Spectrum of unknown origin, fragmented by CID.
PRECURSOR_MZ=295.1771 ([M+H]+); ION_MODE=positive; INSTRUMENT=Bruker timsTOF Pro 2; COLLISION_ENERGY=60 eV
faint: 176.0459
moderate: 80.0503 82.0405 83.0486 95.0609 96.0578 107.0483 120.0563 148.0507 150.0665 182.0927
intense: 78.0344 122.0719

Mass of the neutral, [M+H]+ basis: 295.1771 - 1.0073 = 294.1698 Da
Of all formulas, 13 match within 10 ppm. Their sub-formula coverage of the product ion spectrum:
C14H22N4O3 +2.2 ppm, 99%
C12H27N2O4P -3.5 ppm, 68%
C12H19FN8 -6.3 ppm, 93%
Peak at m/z 182.0927: consistent with C8H12N3O2+ from C14H22N4O3, impossible for C12H19FN8.
Fragment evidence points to C14H22N4O3; deviation +2.2 ppm, 6 rings plus double bonds.
Interpreting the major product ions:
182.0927 C8H12N3O2+, loss of C6H11NO
150.0665 C7H8N3O+, loss of C7H15NO2
148.0507 C7H6N3O+, loss of C7H17NO2
122.0719 C6H8N3+, loss of C8H15NO3
120.0563 C6H6N3+, loss of C8H17NO3
83.0486 C5H7O+, loss of C9H16N4O2
82.0405 C3H4N3+, loss of C11H19NO3
80.0503 C5H6N+, loss of C9H17N3O3
78.0344 C5H4N+, loss of C9H19N3O3
Suggested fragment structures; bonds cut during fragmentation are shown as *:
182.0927 *c1nnc2n1CC(C(=O)OC)CC2
122.0719 *c1nnc2n1CC(*)CC2
120.0563 *c1nnc2n1CC(*)CC2
The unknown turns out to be methyl 3-[(pentan-3-yl)carbamoyl]-5H,6H,7H,8H-[1,2,4]triazolo[4,3-a]pyridine-6-carboxylate; its formula is C14H22N4O3 and its SMILES is CCC(CC)NC(=O)c1nnc2n1CC(C(=O)OC)CC2.
